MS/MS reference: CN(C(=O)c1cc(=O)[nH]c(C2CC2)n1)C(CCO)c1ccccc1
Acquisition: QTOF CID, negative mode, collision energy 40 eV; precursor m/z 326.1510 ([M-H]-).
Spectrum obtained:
#MZ	rel. int. [%]
135.0562	100
192.0779	45
326.1522	29
134.0482	27
280.1092	14
179.0461	7
190.0623	6
191.0706	5
266.0938	4
163.0508	4
66.0356	4
191.0456	3
308.1409	2
Collision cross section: 182.1
